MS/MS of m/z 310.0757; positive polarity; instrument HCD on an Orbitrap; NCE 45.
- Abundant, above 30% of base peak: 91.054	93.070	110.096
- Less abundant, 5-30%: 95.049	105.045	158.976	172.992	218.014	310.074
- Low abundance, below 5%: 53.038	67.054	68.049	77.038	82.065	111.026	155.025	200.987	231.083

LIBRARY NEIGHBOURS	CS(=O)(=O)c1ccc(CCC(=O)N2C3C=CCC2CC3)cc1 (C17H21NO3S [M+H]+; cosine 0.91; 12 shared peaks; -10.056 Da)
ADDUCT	[M+H]+
FORMULA	C16H17Cl2NO
PRECURSOR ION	C16H18Cl2NO+
FRAGMENTS	110.096 C7H12N+, 93.070 C7H9+, 91.054 C7H7+
DIAGNOSTIC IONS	91.054 = benzyl/tropylium, 77.038 = phenyl
GROUPS	amide; benzene ring; pyrrolidine; aryl chloride
SMILES	O=C(CCc1ccc(Cl)cc1Cl)N1C2C=CCC1CC2
